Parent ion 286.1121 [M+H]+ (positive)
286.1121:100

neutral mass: 285.1048
candidate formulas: C14H15N5S (0.0 ppm), C15H21Cl2N (-1.0 ppm), C12H17FN3O2P (+2.0 ppm), C9H19NO9 (-4.1 ppm), C13H19NO4S (+4.7 ppm); 14 CHNOPSFCl formulas within 5 ppm
formula: C14H15N5S
instrument: Orbitrap ID-X
collision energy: NCE 20%
